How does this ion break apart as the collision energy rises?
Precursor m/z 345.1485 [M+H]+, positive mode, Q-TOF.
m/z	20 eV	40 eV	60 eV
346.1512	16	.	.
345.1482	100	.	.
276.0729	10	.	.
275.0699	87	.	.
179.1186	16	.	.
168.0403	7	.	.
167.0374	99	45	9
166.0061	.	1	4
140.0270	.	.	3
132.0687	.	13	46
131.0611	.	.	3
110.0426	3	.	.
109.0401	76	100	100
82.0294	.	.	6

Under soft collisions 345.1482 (C18H22ClN4O+) leads; under hard collisions 109.0401 (C5H5N2O+) leads.
{"fragments": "275.0699 C13H12ClN4O+, 179.1186 C10H15N2O+, 167.0374 C8H8ClN2+, 132.0687 C8H8N2+, 109.0401 C5H5N2O+", "formula": "C18H21ClN4O", "smiles": "CCC(CC)n1ncc(C(=O)Nc2ccc(Cl)cc2CC#N)c1C", "name": "N-[4-chloro-2-(cyanomethyl)phenyl]-5-methyl-1-(pentan-3-yl)-1H-pyrazole-4-carboxamide"}
